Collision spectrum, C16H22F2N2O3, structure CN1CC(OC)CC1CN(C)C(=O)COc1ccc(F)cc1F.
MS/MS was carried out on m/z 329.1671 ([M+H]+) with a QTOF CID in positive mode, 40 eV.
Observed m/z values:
128.108  100 C7H14NO+
114.092  72 C6H12NO+
96.082  56 C6H10N+
82.066  35 C5H8N+
94.066  21 C6H8N+
81.058  8 C5H7N+
143.031  6 C7H5F2O+
80.050  4
85.065  4 C5H9O+
79.055  3
100.076  3 C5H10NO+
199.146  3 C10H19N2O2+
127.100  2 C7H13NO+
CCS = 172.6
